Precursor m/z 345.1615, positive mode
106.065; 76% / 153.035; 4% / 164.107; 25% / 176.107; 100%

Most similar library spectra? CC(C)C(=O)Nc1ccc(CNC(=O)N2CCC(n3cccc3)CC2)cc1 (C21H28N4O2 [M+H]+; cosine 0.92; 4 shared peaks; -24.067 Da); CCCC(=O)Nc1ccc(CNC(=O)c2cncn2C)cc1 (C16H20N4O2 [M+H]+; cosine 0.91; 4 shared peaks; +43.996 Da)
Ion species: [M+H]+
Candidate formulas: C16H22F2N2O4 (-1.6 ppm), C19H21FN2O3 (+1.8 ppm), C12H29N2O5PS (+2.2 ppm), C14H24N4O4S (+7.0 ppm); 62 CHNOPSFCl formulas within 10 ppm
Based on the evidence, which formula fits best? C19H21FN2O3
What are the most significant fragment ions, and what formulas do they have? 176.107 C11H14NO+, 164.107 C10H14NO+, 106.065 C7H8N+
Detected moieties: amide, methoxy, benzene ring, aryl fluoride
Write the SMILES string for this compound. COc1cc(C(=O)NCc2ccc(NC(=O)C(C)C)cc2)ccc1F
Name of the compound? 4-fluoro-3-methoxy-N-{[4-(2-methylpropanamido)phenyl]methyl}benzamide
MS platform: Bruker timsTOF Pro 2
Collision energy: 20 eV
Collision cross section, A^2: 193.9
